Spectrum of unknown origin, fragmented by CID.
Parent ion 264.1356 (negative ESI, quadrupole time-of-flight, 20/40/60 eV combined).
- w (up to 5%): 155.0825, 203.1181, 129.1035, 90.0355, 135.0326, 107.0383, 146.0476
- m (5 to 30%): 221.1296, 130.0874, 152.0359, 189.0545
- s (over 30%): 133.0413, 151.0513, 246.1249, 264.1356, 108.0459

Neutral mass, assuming [M-H]-: 264.1356 + 1.0073 = 265.1429 Da.
We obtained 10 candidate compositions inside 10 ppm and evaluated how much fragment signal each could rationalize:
C13H19N3O3 +0.9 ppm, 99%
C10H20FN3O4 -3.4 ppm, 20%
C8H20ClN7O +4.1 ppm, 80%
C7H20N7O2P +4.8 ppm, 40%
Discriminating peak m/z 203.1181: C13H19N3O3 explains as C12H15N2O-; C8H20ClN7O has no candidate.
Of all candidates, C13H19N3O3 explains the product ions best (+0.9 ppm, RDBE 6).
Fragment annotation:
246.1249 C13H16N3O2-, loss of water (H2O)
221.1296 C12H17N2O2-, loss of isocyanic acid (CHNO)
151.0513 C7H7N2O2-, loss of C6H11NO
133.0413 C7H5N2O-, loss of C6H13NO2
108.0459 C6H6NO-, loss of C7H12N2O2
Substructures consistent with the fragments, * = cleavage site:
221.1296 *CN(CCCC)C(=O)c1ccc(C)[nH]c1=O
151.0513 *N(*)C(=O)c1ccc(C)[nH]c1=O
108.0459 *c1ccc(C)[nH]c1=O
Identified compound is 2-[N-butyl-1-(6-methyl-2-oxo-1,2-dihydropyridin-3-yl)formamido]acetamide; C13H19N3O3; CCCCN(CC(N)=O)C(=O)c1ccc(C)[nH]c1=O
